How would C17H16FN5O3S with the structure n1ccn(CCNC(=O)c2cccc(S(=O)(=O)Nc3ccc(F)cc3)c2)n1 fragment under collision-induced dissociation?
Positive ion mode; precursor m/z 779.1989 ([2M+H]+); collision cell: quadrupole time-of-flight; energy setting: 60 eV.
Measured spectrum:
142.071 47
147.067 87
257.109 51
321.070 999 C15H14FN2O3S+
CCS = 253.8
